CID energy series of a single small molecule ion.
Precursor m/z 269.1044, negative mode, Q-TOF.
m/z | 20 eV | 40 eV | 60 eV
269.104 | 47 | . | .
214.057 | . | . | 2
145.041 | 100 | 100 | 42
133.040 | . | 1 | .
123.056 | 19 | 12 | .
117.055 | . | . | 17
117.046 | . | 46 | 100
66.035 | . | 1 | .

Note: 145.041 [C8H5N2O-] is the top peak at low CE, replaced by 117.046 [C7H5N2-] once the energy is high.
{"adduct": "[M-H]-", "fragments": "145.041 C8H5N2O-, 123.056 C6H7N2O-, 117.046 C7H5N2-", "formula": "C14H14N4O2", "smiles": "Cn1ccc(C(=O)NCc2ccc3[nH]c(=O)[nH]c3c2)c1", "name": "1-methyl-N-[(2-oxo-2,3-dihydro-1H-1,3-benzodiazol-5-yl)methyl]-1H-pyrrole-3-carboxamide"}
